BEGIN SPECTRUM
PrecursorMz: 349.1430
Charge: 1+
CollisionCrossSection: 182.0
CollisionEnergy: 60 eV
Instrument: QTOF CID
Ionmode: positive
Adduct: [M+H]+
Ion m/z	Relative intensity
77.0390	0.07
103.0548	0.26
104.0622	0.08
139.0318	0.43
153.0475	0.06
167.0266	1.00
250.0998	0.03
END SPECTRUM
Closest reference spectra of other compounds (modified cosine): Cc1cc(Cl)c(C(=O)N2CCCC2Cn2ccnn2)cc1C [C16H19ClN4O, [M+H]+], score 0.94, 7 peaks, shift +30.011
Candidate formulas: C12H18F2N6O4 (-0.1 ppm), C17H21ClN4O2 (+1.2 ppm), C10H17F5N6O2 (+6.9 ppm); 82 CHNOPSFCl formulas within 10 ppm
Formula: C17H21ClN4O2
Major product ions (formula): 167.0266 C9H8ClO+, 139.0318 C8H8Cl+, 104.0622 C8H8+, 103.0548 C8H7+, 77.0390 C6H5+
Which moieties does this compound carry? amide, alcohol, benzene ring, pyrrolidine, aryl chloride
Proposed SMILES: Cc1cc(Cl)c(C(=O)N2CCCC2Cn2cc(CO)nn2)cc1C
